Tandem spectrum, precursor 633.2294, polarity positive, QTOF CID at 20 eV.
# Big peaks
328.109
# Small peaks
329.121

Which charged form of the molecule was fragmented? [2M+Na]+. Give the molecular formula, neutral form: C15H19N3O2S. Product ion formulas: 328.109 C15H19N3NaO2S+. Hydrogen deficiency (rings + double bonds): 8.
